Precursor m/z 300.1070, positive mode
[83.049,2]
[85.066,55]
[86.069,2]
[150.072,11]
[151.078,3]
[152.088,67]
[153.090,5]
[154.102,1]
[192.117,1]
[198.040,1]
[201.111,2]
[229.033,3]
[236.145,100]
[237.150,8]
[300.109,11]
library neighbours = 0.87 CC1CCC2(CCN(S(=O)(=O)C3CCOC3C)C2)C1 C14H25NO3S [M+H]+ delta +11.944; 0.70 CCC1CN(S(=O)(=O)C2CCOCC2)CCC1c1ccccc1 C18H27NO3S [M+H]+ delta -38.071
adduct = [M+H]+
formula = C14H18FNO3S
fragments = 152.088 C9H11FN+; 150.072 C9H9FN+; 85.066 C5H9O+
groups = sulfonamide; benzene ring; aryl fluoride
smiles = CC1OCCC1S(=O)(=O)N1CCc2c(F)cccc2C1
instrument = Bruker timsTOF Pro 2
collision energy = 20 eV
ccs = 159.8
